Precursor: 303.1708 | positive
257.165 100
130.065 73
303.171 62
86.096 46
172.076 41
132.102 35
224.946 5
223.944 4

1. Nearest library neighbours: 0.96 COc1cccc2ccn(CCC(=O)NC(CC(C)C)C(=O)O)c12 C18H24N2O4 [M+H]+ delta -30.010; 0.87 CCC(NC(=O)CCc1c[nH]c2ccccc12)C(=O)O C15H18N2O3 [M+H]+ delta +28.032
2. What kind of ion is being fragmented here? [M+H]+
3. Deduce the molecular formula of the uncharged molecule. C17H22N2O3
4. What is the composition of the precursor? C17H23N2O3+
5. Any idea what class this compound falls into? Organic acids and derivatives > Carboxylic acids and derivatives > Amino acids, peptides, and analogues
6. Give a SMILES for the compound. CC(C)CC(NC(=O)CCn1ccc2ccccc21)C(=O)O
7. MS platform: Orbitrap ID-X
8. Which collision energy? 20% (normalized)
